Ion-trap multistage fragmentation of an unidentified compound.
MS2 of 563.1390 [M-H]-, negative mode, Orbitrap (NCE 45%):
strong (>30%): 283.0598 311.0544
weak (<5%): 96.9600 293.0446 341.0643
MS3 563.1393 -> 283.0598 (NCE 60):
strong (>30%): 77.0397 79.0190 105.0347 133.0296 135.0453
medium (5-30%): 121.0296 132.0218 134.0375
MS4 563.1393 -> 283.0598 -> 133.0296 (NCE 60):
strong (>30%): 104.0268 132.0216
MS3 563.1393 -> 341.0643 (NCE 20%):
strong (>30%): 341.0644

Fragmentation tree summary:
C26H27O14- -(C10H16O9)-> C16H11O5- -(C8H6O3)-> C8H5O2-
C26H27O14- -(C8H14O7)-> C18H13O7-
1. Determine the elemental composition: C26H28O14
2. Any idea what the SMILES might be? O=c1c(-c2ccc(O)cc2)coc2c(C3OC(CO)C(O)C(OC4OCC(O)C(O)C4O)C3O)c(O)cc(O)c12
